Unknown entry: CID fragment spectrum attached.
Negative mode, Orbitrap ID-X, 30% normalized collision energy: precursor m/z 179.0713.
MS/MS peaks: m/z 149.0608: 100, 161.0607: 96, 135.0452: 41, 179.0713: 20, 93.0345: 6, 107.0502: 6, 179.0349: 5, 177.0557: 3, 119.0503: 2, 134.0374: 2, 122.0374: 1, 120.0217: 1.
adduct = [M-H]-
formula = C10H12O3
smiles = CC(=O)c1ccc(O)c(CCO)c1
